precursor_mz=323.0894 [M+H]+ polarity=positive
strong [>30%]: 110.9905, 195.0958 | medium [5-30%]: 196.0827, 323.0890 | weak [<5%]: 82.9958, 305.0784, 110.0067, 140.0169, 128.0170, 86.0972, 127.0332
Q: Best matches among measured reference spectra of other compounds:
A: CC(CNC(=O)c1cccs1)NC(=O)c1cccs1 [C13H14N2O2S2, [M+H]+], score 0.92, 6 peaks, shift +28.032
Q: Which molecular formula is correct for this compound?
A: C15H18N2O2S2
Q: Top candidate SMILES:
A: CC(C)C(CNC(=O)c1cccs1)NC(=O)c1cccs1
Q: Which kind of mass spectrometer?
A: Bruker timsTOF Pro 2
Q: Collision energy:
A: stepped 20/40/60 eV
Q: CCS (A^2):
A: 175.4
